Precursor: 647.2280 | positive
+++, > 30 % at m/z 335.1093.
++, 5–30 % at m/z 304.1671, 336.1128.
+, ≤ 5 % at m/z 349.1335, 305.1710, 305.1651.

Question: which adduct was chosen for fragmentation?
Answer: [2M+Na]+
Question: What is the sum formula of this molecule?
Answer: C14H15F3N4O
Question: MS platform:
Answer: Bruker timsTOF Pro 2
Question: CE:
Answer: 20 eV
Question: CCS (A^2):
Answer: 243.2
